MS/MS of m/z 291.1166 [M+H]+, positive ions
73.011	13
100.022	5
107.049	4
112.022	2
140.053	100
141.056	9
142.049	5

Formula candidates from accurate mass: C15H18N2O2S (+1.5 ppm), C12H16F2N2O4 (+5.2 ppm), C7H14F4N6O2 (-7.3 ppm); 38 CHNOPSFCl formulas within 10 ppm. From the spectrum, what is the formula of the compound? C15H18N2O2S. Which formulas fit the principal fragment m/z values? 140.053 C7H10NS+, 107.049 C7H7O+, 100.022 C4H6NS+. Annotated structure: Cc1cnc(C(C)(C)NC(=O)Cc2cccc(O)c2)s1. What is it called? 2-(3-hydroxyphenyl)-N-[2-(5-methyl-1,3-thiazol-2-yl)propan-2-yl]acetamide. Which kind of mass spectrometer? Bruker timsTOF Pro 2. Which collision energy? 40 eV. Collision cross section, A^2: 167.2.
